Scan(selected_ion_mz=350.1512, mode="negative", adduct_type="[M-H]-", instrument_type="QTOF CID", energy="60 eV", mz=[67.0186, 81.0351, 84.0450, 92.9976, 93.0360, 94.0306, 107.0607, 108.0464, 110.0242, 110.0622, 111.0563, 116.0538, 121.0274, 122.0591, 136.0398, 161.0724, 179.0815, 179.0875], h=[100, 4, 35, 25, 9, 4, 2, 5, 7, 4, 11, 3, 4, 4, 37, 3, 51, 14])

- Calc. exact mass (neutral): 351.1583
- Ion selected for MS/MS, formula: C20H20N3O3-
- Formula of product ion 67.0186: C4H3O-
- Loss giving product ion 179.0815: C11H9NO
- Predicted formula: C20H21N3O3
- Annotation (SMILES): O=C(CCc1c[nH]c2ccccc12)N1CCN(C(=O)c2ccco2)CC1
